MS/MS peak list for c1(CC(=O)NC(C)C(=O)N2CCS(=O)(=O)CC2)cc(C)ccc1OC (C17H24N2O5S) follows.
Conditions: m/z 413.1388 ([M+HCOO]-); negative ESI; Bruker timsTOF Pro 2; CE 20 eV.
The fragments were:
249.1245 [96][C13H17N2O3-] 275.1405 [75][C15H19N2O3-] 367.1341 [100][C17H23N2O5S-]
Ion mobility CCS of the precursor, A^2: 188.3
